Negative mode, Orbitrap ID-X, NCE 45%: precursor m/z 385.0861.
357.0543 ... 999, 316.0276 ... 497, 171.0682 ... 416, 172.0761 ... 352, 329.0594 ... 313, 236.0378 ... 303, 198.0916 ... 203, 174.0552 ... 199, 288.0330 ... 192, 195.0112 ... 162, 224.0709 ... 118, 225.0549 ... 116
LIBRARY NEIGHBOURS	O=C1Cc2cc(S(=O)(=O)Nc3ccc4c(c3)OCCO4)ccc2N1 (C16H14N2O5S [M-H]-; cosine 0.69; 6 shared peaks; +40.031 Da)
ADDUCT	[M-H]-
NEUTRAL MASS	386.0936
FORMULA	C19H18N2O5S
SMILES	Cc1noc(C)c1-c1ccc(S(=O)(=O)Nc2ccc3c(c2)OCCO3)cc1
NAME	N-(2,3-DIHYDRO-1,4-BENZODIOXIN-6-YL)-4-(3,5-DIMETHYL-1,2-OXAZOL-4-YL)BENZENE-1-SULFONAMIDE
